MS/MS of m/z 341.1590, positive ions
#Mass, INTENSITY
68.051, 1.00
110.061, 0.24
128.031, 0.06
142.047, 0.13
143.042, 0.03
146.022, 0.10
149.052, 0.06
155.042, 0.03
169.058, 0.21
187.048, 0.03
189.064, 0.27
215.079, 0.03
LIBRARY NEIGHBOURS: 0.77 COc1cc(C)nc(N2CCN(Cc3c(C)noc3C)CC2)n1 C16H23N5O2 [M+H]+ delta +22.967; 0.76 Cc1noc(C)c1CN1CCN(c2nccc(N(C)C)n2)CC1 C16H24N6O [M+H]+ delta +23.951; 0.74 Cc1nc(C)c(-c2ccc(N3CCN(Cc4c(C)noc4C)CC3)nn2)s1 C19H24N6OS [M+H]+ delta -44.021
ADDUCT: [M+H]+
NEUTRAL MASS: 340.1511
FORMULA: C16H19F3N4O
PRECURSOR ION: C16H20F3N4O+
FRAGMENTS: 189.064 C8H8F3N2+; 146.022 C6H3F3N+; 128.031 C6H4F2N+; 110.061 C6H8NO+; 68.051 C4H6N+
SMILES: Cc1noc(C)c1CN1CCN(c2cccc(C(F)(F)F)n2)CC1
INSTRUMENT: Bruker timsTOF Pro 2
COLLISION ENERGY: 60 eV
CCS: 176.0
